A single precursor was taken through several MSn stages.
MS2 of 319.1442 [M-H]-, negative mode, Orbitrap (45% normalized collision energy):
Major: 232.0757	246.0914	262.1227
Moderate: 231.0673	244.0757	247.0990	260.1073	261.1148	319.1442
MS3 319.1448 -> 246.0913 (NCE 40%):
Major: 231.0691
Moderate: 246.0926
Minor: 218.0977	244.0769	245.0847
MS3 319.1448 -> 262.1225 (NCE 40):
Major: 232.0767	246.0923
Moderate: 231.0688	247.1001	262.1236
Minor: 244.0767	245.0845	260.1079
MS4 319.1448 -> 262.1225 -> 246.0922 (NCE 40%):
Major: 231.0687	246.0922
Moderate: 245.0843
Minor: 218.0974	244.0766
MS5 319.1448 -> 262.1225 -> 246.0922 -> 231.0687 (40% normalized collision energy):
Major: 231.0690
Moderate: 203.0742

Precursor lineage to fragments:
C20H19N2O2- -(C3H7NO)-> C17H12NO-
C20H19N2O2- -(C2H3NO)-> C18H16NO- -(CH4)-> C17H12NO- -(CH3)-> C16H9NO-
Formula: C20H20N2O2
Smiles: c12ccccc1c(C1CCC(=O)N1C)c(-c1cccc(OC)c1)[nH]2
